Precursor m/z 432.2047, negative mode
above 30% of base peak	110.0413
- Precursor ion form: [M+HCOO]-
- Formula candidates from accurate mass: C20H26FN5O2 (-1.4 ppm), C16H35Cl2N3O3 (+2.5 ppm), C15H29N7O3S (+3.2 ppm), C20H29N5OS (-7.2 ppm); 54 CHNOPSFCl formulas within 10 ppm
- Composition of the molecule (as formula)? C20H26FN5O2
- Identify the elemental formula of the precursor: C21H27FN5O4-
- Which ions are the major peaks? 110.0413 C6H5FN-
- Double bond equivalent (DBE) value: 10
- Structure, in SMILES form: Cn1cc(C2C(CNC(=O)Cc3ccc(F)cn3)CC(=O)N2C(C)(C)C)cn1
- Instrument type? Bruker timsTOF Pro 2
- CE: 60 eV
- Collision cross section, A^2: 197.4
